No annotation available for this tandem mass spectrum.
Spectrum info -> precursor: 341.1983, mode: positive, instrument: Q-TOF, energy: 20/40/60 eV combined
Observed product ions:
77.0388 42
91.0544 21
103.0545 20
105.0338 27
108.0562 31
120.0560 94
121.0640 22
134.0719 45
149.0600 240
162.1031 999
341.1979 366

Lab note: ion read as [M+H]+, so M = 341.1983 - 1.0073 = 340.1910 Da.
Candidates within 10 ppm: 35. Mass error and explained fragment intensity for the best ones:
C16H25FN4O3 -0.1 ppm, 100%
C12H24N10S +1.2 ppm, 100%
C19H24N4O2 +3.2 ppm, 100%
C14H25ClN8 +5.7 ppm, 100%
C18H28O6 +7.2 ppm, 100%
Tie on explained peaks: C19H24N4O2 vs C18H28O6. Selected C19H24N4O2 at +3.2 ppm, RDBE 10.
Sub-formulas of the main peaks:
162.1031 C9H12N3+, loss of C10H13NO2
149.0600 C9H9O2+, loss of C10H16N4
134.0719 C7H8N3+, loss of C12H17NO2
120.0560 C6H6N3+, loss of C13H19NO2
108.0562 C5H6N3+, loss of C14H19NO2
77.0388 C6H5+, loss of C13H20N4O2; phenyl
Substructures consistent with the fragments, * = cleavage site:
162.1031 *CC1CCCN1c1cccnn1
149.0600 *Cc1cccc2c1OCCO2
134.0719 *CCCN(*)c1cccnn1
120.0560 *CCN(*)c1cccnn1
The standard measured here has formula C19H24N4O2 and structure CN(Cc1cccc2c1OCCO2)CC1CCCN1c1cccnn1.
A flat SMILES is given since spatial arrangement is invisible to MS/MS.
